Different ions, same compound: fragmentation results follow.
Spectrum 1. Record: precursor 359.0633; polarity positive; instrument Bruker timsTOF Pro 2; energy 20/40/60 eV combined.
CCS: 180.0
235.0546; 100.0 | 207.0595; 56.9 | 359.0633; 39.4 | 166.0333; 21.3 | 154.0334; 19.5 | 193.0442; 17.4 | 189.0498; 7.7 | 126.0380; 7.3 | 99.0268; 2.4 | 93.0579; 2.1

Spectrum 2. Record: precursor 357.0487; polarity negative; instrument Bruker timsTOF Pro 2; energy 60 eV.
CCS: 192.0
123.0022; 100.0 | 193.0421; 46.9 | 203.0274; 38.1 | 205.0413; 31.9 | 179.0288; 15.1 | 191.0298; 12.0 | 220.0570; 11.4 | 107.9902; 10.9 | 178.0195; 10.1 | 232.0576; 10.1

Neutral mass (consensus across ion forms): 358.0560 from 359.0633 as [M+H]+, 358.0560 from 357.0487 as [M-H]-
1. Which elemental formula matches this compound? C16H14N4O2S2
2. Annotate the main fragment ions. from the [M+H]+ precursor, 207.0595 C10H11N2OS+, 193.0442 C9H9N2OS+
3. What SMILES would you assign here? c12c(C)c(C)sc1[nH]c(CCc1nc(-c3ccsc3)no1)nc2=O
4. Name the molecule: 5,6-dimethyl-2-{2-[3-(thiophen-3-yl)-1,2,4-oxadiazol-5-yl]ethyl}-1H,4H-thieno[2,3-d]pyrimidin-4-one
